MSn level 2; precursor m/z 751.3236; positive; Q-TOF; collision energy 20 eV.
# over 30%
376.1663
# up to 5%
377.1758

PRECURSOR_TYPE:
[2M+H]+
State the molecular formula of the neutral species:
C22H21N3O3
